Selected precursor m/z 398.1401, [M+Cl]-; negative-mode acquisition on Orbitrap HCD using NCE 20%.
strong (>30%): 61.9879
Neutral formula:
C17H22FN5O3
Rings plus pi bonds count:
9
Identify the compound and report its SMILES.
c1(NC(=O)N2CC(C)OC(CO)C2)nnn(Cc2cccc(F)c2)c1C
